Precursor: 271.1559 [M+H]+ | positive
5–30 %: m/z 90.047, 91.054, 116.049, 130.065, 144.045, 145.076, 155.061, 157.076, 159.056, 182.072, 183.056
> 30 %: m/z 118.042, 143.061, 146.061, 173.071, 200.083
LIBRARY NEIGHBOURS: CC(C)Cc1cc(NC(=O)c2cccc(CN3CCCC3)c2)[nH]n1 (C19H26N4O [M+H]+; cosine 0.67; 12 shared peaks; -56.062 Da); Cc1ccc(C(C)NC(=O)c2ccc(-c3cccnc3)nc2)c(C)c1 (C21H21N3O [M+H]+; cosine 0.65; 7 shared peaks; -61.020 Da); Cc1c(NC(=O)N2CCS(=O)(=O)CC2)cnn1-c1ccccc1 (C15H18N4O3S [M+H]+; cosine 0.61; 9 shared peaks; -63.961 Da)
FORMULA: C15H18N4O
DIAGNOSTIC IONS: 91.054 = benzyl/tropylium
RDBE: 9
NAME: N-(1H-pyrazol-3-yl)-3-[(pyrrolidin-1-yl)methyl]benzamide
SMILES: O=C(Nc1cc[nH]n1)c1cccc(CN2CCCC2)c1
INSTRUMENT: Bruker timsTOF Pro 2
COLLISION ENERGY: 40 eV
CCS: 173.1
